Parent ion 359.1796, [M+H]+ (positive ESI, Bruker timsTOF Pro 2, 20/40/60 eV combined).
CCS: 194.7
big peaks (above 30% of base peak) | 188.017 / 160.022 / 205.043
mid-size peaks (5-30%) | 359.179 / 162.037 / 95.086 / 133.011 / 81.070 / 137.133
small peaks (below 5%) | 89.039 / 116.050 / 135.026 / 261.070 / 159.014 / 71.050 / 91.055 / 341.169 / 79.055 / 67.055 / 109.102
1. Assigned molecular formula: C20H26N2O2S
2. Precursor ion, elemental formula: C20H27N2O2S+
3. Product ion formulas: 205.043 C10H9N2OS+, 188.017 C10H6NOS+, 160.022 C9H6NS+
4. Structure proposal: CCC(CC)C1CC(NC(=O)c2ccc(-c3cscn3)cc2)CCO1
